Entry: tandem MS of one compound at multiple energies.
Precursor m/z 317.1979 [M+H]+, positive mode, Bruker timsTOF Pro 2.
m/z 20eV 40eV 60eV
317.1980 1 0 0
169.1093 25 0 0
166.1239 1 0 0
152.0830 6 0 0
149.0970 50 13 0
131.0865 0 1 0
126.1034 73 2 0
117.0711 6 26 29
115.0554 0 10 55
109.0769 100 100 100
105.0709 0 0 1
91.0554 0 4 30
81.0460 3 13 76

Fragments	169.1093 C7H13N4O+; 149.0970 C10H13O+; 126.1034 C6H12N3+; 117.0711 C9H9+; 115.0554 C9H7+; 109.0769 C6H9N2+; 81.0460 C4H5N2+
Formula	C17H24N4O2
Smiles	CCn1ccc(CNC(=O)NC(C)(COC)c2ccccc2)n1
Name	3-[(1-ethyl-1H-pyrazol-3-yl)methyl]-1-(1-methoxy-2-phenylpropan-2-yl)urea
